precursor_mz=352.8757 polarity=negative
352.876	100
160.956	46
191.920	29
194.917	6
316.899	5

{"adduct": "[M-H]-", "formula": "C12H6Cl4O2S", "fragments": "316.899 C12H4Cl3O2S-; 191.920 C6H2Cl2OS-; 160.956 C6H3Cl2O-", "groups": "phenol; benzene ring; aryl chloride", "name": "bithionol", "smiles": "Oc1c(Cl)cc(Cl)cc1Sc1cc(Cl)cc(Cl)c1O", "instrument": "Orbitrap ID-X", "collision_energy": "NCE 20"}
